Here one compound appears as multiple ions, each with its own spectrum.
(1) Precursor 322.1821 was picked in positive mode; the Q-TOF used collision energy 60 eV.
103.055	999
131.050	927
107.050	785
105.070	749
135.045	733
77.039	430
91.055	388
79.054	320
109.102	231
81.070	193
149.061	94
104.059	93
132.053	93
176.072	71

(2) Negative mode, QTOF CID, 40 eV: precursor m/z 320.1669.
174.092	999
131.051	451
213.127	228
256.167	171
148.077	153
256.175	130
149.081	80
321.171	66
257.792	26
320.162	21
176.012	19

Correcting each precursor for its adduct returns 321.1748 from 322.1821 as [M+H]+; 321.1742 from 320.1669 as [M-H]-.
Question: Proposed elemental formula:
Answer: C18H24FNO3
Question: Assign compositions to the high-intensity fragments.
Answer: from the [M-H]- precursor, 213.127 C15H17O-, 174.092 C11H12NO-, 148.077 C9H10NO-
Question: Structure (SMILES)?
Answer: CC(NC(=O)CCc1ccc(C(=O)O)cc1)C1CCC(F)CC1
